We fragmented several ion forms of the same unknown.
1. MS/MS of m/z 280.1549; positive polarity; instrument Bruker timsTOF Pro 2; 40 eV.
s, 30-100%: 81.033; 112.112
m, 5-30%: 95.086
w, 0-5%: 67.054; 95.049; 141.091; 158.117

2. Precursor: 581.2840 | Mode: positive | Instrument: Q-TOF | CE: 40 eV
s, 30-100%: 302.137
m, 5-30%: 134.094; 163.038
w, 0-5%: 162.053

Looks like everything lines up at 279.1476 from 280.1549 as [M+H]+, 279.1474 from 581.2840 as [2M+Na]+ neutral.
What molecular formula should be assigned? C15H21NO4
Annotated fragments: from the [2M+Na]+ precursor, 302.137 C15H21NNaO4+, 163.038 C9H7O3+, 162.053 C7H9NNaO2+, 134.094 C7H13NNa+
Proposed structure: C1(NC(=O)CCc2ccco2)(C(=O)O)CCCCCC1
